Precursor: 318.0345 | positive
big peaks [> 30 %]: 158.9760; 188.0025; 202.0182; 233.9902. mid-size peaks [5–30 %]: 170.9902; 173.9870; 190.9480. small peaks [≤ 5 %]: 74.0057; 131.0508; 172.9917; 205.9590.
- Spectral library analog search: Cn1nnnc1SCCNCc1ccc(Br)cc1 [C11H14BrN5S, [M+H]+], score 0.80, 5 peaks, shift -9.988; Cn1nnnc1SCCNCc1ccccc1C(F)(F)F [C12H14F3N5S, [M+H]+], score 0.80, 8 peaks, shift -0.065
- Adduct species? [M+H]+
- Composition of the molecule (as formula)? C11H13Cl2N5S
- The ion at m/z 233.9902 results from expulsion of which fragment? C2H4N4
- Name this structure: N-(2,6-dichlorobenzyl)-2-[(1-methyl-1H-tetrazol-5-yl)sulfanyl]ethanamine
- Identify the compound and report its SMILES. Cn1nnnc1SCCNCc1c(Cl)cccc1Cl
- Instrument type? Orbitrap ID-X
- Energy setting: 30% (normalized)
